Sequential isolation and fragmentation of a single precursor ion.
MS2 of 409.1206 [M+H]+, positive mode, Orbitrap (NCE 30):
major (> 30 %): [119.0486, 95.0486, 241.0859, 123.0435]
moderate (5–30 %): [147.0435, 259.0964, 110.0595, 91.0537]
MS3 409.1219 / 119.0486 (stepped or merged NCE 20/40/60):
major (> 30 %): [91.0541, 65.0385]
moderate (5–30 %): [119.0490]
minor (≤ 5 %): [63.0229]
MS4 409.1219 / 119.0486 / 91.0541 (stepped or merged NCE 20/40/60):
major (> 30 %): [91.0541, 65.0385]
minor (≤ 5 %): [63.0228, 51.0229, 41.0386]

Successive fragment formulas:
C22H21N2O4S+, minus C14H14N2O3S gives C8H7O+, minus CO gives C7H7+
Q: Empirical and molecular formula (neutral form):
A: C22H20N2O4S
Q: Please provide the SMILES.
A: O=C(NC(=S)Nc1ccccc1O)c1ccccc1OCCOc1ccccc1
